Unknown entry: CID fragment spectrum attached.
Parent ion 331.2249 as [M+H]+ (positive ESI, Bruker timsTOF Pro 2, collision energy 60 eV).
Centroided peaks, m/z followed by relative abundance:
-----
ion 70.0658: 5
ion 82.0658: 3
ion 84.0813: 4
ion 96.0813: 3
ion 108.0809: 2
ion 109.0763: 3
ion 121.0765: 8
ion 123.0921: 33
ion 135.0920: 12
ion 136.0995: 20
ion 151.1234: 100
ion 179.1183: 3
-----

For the [M+H]+ case the neutral comes to 331.2249 - 1.0073 = 330.2176 Da.
Filtering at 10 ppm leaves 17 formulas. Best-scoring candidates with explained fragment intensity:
C14H27FN6O2 -1.0 ppm, 96%
C17H26N6O +2.5 ppm, 96%
C15H31N4O2P -2.5 ppm, 96%
Result: C17H26N6O (+2.5 ppm, RDBE 8). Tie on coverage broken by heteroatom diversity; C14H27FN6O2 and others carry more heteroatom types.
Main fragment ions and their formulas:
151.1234 C9H15N2+, loss of C8H12N4O
136.0995 C8H12N2+, loss of C9H15N4O
135.0920 C8H11N2+, loss of C9H16N4O
123.0921 C7H11N2+, loss of C10H16N4O
121.0765 C7H9N2+, loss of C10H18N4O
Parts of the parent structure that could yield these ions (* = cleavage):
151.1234 *Cc1c(CC)nn(C)c1CC
136.0995 *c1c(CC)nn(C)c1CC
135.0920 *c1c(CC)nn(C)c1CC
This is 2-(3,5-diethyl-1-methyl-1H-pyrazol-4-yl)-1-[(2S)-2-[(1H-1,2,3-triazol-1-yl)methyl]pyrrolidin-1-yl]ethan-1-one (C17H26N6O): C(C1CCCN1C(=O)Cc1c(CC)nn(C)c1CC)n1ccnn1
